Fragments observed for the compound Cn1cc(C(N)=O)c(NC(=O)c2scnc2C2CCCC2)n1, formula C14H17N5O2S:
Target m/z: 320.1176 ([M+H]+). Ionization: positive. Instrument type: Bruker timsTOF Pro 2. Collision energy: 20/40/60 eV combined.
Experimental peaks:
intense: m/z 303.0914 [C14H15N4O2S+], 150.0302 [C6H4N3O2+]
moderate: m/z 320.1177 [C14H18N5O2S+], 242.0922, 180.0480 [C9H10NOS+], 162.0377 [C9H8NS+], 124.0508 [C5H6N3O+]
